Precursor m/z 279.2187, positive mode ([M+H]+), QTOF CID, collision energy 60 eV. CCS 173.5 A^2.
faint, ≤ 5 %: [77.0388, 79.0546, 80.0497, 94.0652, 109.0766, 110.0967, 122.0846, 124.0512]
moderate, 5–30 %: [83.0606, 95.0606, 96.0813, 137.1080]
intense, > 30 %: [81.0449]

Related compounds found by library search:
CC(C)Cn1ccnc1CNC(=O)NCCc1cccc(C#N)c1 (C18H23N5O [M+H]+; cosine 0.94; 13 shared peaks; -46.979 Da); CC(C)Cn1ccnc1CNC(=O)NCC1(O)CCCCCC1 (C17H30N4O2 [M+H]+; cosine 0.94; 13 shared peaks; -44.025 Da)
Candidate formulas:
C12H27FN4O2 (-1.4 ppm), C15H26N4O (+2.7 ppm), C13H31N2O2P (-3.2 ppm), C14H30O5 (+7.5 ppm), C12H30N4OS (-9.4 ppm); 7 CHNOPSFCl formulas within 10 ppm
So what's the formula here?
C15H26N4O
Known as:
1-(2-methylcyclopentyl)-3-{[1-(2-methylpropyl)-1H-imidazol-2-yl]methyl}urea
Structure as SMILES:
CC(C)Cn1ccnc1CNC(=O)NC1CCCC1C
